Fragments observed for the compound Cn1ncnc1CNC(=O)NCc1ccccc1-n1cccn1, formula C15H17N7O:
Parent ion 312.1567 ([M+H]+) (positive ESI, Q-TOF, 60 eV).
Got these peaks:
- + <5%: 90.046,128.050,128.062,140.050
- ++ 5-30%: 77.039,103.055,156.068,157.077
- +++ >30%: 84.056,96.056,117.058,130.066
CCS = 167.5
